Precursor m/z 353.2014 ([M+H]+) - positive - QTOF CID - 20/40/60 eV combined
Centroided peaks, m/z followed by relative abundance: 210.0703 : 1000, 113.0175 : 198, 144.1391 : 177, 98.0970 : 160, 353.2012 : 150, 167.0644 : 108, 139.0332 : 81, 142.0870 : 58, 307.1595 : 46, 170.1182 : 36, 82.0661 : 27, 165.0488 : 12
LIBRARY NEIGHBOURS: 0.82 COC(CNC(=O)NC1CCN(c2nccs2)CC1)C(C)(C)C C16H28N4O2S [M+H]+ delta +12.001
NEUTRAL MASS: 352.1933
FORMULA: C17H28N4O2S
SMILES: CCOC1(C)CCN(C(=O)NC2CCN(c3nccs3)CC2)CC1
